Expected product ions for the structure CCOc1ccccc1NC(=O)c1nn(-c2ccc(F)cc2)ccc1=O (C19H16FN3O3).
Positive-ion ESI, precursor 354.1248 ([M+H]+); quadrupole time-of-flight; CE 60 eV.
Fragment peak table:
• x=134.0406 y=1.00
• x=145.0401 y=0.48
• x=160.0438 y=0.45
• x=107.0297 y=0.36
• x=141.0450 y=0.26
• x=189.0465 y=0.22
